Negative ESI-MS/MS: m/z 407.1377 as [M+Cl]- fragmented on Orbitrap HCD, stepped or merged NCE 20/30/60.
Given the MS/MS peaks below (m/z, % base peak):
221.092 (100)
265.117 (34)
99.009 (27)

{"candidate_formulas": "C20H24N2O5 (-0.6 ppm), C11H26FN6O5P (-0.9 ppm), C20H30ClFOS (-1.9 ppm); 39 CHNOPSFCl formulas within 5 ppm", "formula": "C20H24N2O5", "fragments": "221.092 C11H13N2O3-", "class": "Organoheterocyclic compounds > Pyridines and derivatives > Pyridinecarboxylic acids and derivatives", "smiles": "CC(C)CC(=O)NCCn1cc(C(=O)O)c(=O)cc1C(O)c1ccccc1"}
